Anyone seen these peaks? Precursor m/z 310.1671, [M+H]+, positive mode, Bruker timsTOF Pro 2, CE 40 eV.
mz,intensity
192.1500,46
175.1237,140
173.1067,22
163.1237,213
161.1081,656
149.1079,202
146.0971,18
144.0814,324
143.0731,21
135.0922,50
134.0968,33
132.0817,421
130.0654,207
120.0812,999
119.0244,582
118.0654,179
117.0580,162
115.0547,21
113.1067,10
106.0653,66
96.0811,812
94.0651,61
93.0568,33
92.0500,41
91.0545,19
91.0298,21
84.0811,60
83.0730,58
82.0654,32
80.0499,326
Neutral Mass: 309.1590
Fragments: 161.1081 C10H13N2+; 132.0817 C9H10N+; 120.0812 C8H10N+; 119.0244 C6H3N2O+; 96.0811 C6H10N+
Formula: C17H19N5O
Smiles: CN1CCC(CNC(=O)c2cc(C#N)c[nH]2)C1c1cccnc1
